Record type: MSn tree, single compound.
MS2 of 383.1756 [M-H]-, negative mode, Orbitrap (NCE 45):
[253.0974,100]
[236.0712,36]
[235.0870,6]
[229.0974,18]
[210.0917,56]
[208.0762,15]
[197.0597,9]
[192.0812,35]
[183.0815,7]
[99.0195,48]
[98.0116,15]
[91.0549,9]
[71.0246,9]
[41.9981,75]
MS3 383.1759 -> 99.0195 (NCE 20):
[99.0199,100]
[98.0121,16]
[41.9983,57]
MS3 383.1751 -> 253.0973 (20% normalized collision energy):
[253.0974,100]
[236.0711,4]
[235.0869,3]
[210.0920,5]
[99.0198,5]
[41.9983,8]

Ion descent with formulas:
C25H23N2O2- -(C22H20)-> C3H3N2O2-
C25H23N2O2- -(C10H10)-> C15H13N2O2-
Question: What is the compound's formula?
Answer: C25H24N2O2
Question: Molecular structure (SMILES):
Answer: O=C(CNC(=O)c1ccc(-c2ccccc2)cc1)NC1CCCc2ccccc21
